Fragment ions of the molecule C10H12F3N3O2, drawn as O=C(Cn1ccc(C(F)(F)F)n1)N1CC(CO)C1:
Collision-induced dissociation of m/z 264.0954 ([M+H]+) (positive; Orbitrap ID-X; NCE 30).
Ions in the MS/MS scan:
|m/z|rel. int.|
|-----|-----|
|42.0339|6|
|70.0651|35|
|71.0491|18|
|82.0650|7|
|88.0757|7|
|100.0756|14|
|128.0707|6|
|149.0322|100|
|167.0428|25|
|177.0273|10|
|206.0539|70|
|264.0958|21|
